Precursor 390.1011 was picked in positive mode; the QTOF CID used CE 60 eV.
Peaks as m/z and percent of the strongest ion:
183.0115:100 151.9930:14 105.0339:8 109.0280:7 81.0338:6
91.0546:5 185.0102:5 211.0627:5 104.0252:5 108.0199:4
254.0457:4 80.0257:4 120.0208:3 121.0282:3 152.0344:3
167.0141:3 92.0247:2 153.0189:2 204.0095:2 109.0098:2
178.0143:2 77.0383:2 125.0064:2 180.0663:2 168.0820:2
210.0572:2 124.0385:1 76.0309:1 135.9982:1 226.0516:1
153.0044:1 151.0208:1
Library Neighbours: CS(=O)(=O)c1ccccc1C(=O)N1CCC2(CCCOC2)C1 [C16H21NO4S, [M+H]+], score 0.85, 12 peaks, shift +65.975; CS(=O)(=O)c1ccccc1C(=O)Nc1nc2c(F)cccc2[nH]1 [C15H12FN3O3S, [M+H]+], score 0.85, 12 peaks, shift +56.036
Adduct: [M+H-H2O]+
Neutral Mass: 407.1039
Formula: C19H21NO7S
Groups: carboxylic acid; amide; sulfone; benzene ring
Smiles: CCOc1cc(NC(=O)c2ccccc2S(C)(=O)=O)c(C(=O)O)cc1OCC
